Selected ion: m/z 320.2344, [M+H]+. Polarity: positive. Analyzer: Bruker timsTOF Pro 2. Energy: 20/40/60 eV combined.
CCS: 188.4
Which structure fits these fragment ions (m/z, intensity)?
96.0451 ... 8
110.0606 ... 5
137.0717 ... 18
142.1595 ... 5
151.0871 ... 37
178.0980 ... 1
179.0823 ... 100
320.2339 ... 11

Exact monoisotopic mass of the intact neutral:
319.2260
Suggest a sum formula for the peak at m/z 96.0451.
C5H6NO+
Neutral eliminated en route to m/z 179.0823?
C9H19N
Predicted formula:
C18H29N3O2
How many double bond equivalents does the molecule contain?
6
Propose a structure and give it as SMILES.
Cc1nc(C)c(CCC(=O)NCC2CCCCCCC2)c(=O)[nH]1
